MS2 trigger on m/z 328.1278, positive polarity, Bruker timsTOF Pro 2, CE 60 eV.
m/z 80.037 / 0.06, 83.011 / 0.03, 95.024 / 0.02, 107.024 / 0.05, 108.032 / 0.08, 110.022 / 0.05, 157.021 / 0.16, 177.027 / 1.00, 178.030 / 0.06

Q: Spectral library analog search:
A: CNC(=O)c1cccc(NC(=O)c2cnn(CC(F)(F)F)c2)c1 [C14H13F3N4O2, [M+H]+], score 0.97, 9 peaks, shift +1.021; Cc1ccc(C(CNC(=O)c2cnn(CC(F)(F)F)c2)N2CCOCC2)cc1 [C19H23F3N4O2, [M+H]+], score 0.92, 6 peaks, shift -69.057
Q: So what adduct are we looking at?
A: [M+H]+
Q: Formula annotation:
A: C15H16F3N3O2
Q: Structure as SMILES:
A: CCOc1cc(NC(=O)c2cnn(CC(F)(F)F)c2)ccc1C
Q: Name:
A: N-(3-ethoxy-4-methylphenyl)-1-(2,2,2-trifluoroethyl)-1H-pyrazole-4-carboxamide
